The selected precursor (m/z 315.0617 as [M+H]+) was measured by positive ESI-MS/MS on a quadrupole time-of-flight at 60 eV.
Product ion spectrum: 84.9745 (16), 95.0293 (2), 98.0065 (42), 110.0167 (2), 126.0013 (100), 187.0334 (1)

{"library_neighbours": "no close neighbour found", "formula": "C13H12F2N2O3S", "precursor_ion": "C13H13F2N2O3S+", "fragments": "126.0013 C5H4NOS+, 98.0065 C4H4NS+", "smiles": "COc1ccc(NC(=O)c2csc(C)n2)cc1OC(F)F"}
